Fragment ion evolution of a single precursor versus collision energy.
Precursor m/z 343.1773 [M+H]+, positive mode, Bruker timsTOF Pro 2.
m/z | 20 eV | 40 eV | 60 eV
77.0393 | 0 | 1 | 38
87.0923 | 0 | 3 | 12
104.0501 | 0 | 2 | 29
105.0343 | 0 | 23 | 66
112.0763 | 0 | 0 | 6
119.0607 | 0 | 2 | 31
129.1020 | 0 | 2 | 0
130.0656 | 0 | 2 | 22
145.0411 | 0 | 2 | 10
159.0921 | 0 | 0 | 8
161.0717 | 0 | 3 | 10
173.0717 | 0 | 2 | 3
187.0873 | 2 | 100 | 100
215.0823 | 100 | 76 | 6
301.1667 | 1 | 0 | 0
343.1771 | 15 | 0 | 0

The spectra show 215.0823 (C12H11N2O2+) as the strongest signal at low energy, with 187.0873 (C11H11N2O+) taking its place at high energy.
formula: C18H22N4O3
smiles: CC(=O)N1CCN(C(=O)CCCc2nnc(-c3ccccc3)o2)CC1
